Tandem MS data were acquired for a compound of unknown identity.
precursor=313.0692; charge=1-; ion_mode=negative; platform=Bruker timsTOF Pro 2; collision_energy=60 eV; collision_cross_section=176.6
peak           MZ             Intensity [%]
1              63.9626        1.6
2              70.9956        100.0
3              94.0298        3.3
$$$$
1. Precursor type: [M-H]-
2. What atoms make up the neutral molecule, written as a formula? C13H18N2O3S2
3. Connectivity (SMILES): Cc1nc(C)c(C(=O)NC2CC3CCC(C2)S3(=O)=O)s1
